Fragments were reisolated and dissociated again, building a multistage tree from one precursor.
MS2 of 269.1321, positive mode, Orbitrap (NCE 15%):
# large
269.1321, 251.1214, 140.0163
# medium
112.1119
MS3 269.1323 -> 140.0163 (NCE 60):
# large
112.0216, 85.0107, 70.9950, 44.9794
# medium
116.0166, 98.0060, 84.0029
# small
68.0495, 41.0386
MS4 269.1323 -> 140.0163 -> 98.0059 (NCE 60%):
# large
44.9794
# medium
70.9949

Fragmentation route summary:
C13H21N2O2S+ -(C7H15NO)-> C6H6NOS+ -(C2H2O)-> C4H4NS+
What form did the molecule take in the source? [M+H]+
Assigned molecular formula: C13H20N2O2S
What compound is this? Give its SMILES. CN(CC1(O)CCCC1)C(=O)CCc1cscn1
